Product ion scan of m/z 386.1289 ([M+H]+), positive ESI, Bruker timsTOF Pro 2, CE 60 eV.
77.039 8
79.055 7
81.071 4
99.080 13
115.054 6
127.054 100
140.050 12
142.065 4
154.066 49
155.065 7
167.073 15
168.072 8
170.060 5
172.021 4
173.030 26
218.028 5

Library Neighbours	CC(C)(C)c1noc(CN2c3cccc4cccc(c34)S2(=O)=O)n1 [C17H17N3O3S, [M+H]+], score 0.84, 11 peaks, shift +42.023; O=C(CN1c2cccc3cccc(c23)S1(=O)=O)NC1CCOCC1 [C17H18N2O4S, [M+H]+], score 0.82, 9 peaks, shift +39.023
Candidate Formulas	C18H19N5O3S (+2.0 ppm), C16H21FN3O5P (+3.5 ppm), C13H25FN3O5PS (-5.3 ppm), C18H16FN5O4 (+7.8 ppm), C15H21Cl2N7O (+8.2 ppm); 123 CHNOPSFCl formulas within 10 ppm
Formula	C18H19N5O3S
Smiles	O=S1(=O)c2cccc3cccc(c23)N1Cc1nnnn1CC1CCOCC1
